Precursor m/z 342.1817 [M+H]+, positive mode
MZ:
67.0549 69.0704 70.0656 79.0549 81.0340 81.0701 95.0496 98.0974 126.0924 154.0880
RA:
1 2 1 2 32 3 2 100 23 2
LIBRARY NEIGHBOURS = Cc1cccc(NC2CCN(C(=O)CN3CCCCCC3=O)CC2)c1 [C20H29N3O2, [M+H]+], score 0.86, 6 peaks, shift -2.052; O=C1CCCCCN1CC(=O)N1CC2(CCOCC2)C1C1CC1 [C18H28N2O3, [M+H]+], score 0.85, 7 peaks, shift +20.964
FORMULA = C19H23N3O3
PRECURSOR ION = C19H24N3O3+
FRAGMENTS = 126.0924 C7H12NO+, 98.0974 C6H12N+, 81.0701 C6H9+, 81.0340 C5H5O+
RDBE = 10
NAME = N-[(furan-2-yl)methyl]-2-(2-oxoazepan-1-yl)-N-[(pyridin-3-yl)methyl]acetamide
SMILES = O=C1CCCCCN1CC(=O)N(Cc1cccnc1)Cc1ccco1
INSTRUMENT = Bruker timsTOF Pro 2
COLLISION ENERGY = 60 eV
CCS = 178.8
